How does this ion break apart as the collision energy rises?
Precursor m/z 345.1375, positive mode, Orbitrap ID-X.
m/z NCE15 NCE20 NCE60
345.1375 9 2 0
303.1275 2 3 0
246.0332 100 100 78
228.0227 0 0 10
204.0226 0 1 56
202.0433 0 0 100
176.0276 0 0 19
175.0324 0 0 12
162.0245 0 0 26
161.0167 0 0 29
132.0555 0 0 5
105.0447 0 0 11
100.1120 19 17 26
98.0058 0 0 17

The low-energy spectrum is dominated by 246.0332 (C11H8N3O2S+), the high-energy spectrum by 202.0433 (C10H8N3S+).
{"adduct": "[M+H]+", "formula": "C17H20N4O2S", "smiles": "CC(=O)Nc1c(-c2ccccn2)nsc1C(=O)N1CCC(C)CC1", "name": "N-[5-(4-METHYLPIPERIDINE-1-CARBONYL)-3-(PYRIDIN-2-YL)-1,2-THIAZOL-4-YL]ACETAMIDE"}
